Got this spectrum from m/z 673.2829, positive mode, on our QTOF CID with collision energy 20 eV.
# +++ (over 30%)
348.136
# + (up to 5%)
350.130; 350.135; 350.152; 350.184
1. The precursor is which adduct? [2M+Na]+
2. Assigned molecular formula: C15H23N3O3S
